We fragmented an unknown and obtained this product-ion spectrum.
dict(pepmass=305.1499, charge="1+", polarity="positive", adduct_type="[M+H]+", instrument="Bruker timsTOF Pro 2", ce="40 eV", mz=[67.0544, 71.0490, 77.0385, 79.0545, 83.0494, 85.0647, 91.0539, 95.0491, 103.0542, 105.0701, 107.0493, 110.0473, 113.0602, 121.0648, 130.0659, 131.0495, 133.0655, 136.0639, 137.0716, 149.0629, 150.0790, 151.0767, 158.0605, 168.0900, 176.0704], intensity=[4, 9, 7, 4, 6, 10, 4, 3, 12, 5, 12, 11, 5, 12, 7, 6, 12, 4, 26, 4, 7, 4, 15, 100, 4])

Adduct [M+H]+ -> M = 305.1499 - 1.0073 = 304.1426 Da
For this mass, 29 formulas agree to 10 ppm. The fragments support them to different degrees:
C16H20N2O4 +1.0 ppm, 99%
C9H17FN8O3 +6.1 ppm, 95%
C14H17FN6O -7.1 ppm, 97%
C12H16N8O2 +9.9 ppm, 99%
Same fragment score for C16H20N2O4 and C12H16N8O2; reported formula C16H20N2O4 (error +1.0 ppm, RDBE 8).
Can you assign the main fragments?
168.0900 C8H12N2O2+, loss of C8H9O2
137.0716 C7H9N2O+, loss of C9H12O3
133.0655 C9H9O+, loss of C7H12N2O3
121.0648 C8H9O+, loss of C8H12N2O3
103.0542 C8H7+, loss of C8H14N2O4
Bond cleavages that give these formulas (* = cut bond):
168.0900 *Cc1nnc(C2CCCOC2)o1
133.0655 *CCc1ccc(OC*)cc1
121.0648 *c1ccc(CCO)cc1
103.0542 *CCc1ccc(*)cc1
Compound: 2-(4-{[5-(oxan-3-yl)-1,3,4-oxadiazol-2-yl]methoxy}phenyl)ethan-1-ol. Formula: C16H20N2O4. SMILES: OCCc1ccc(OCc2nnc(C3CCCOC3)o2)cc1.
